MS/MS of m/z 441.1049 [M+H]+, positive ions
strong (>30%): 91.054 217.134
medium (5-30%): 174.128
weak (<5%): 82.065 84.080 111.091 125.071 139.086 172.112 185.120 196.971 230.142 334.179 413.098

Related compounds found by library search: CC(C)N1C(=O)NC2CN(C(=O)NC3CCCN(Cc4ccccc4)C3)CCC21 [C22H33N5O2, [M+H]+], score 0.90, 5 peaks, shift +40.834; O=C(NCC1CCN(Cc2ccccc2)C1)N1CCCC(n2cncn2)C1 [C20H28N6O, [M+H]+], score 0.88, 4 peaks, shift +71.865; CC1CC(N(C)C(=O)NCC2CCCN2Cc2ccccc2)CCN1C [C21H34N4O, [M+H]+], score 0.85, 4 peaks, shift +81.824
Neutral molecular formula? C20H21BrN6O
Main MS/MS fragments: 217.134 C13H17N2O+, 174.128 C12H16N+, 91.054 C7H7+
Molecular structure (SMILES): O=C(NC1CCN(Cc2ccccc2)CC1)c1nnn(-c2ccc(Br)cc2)n1
Instrument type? Orbitrap ID-X
Which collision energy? NCE 30
